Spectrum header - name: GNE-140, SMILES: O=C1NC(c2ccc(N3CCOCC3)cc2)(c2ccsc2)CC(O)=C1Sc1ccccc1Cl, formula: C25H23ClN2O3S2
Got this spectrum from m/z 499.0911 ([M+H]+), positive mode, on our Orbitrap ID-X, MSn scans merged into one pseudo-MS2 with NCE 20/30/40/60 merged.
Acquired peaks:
142.972: 100 C6H4ClS+
298.090: 54 C17H16NO2S+
253.056: 45
482.064: 40 C25H21ClNO3S2+
190.086: 32
108.003: 30 C6H4S+
210.962: 22 C9H4ClO2S+
138.994: 19
311.098: 15
339.092: 14
154.972: 13 C7H4ClS+
270.095: 12 C16H16NOS+
110.990: 12
271.103: 11
182.967: 10 C8H4ClOS+
499.090: 10 C25H24ClN2O3S2+
213.061: 9
184.034: 9 C12H8S+
228.972: 9
197.042: 8 C13H9S+
